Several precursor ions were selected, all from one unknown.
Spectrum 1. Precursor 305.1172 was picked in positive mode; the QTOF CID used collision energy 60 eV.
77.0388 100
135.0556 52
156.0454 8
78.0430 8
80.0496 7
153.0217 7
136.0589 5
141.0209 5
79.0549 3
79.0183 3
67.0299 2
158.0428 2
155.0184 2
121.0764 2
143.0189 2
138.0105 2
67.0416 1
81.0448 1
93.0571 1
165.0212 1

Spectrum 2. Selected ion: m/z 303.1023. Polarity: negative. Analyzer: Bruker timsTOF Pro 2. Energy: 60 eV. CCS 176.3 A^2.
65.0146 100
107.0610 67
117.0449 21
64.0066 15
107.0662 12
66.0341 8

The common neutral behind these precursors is 304.1099 from 305.1172 as [M+H]+; 304.1096 from 303.1023 as [M-H]-.
FORMULA: C15H17ClN4O
FRAGMENTS: from the [M+H]+ precursor, 153.0217 C7H6ClN2+, 135.0556 C7H7N2O+, 77.0388 C6H5+
SMILES: CN(C)c1c(Cl)cccc1NC(=O)c1cc(C2CC2)[nH]n1
NAME: N-[3-chloro-2-(dimethylamino)phenyl]-5-cyclopropyl-1H-pyrazole-3-carboxamide
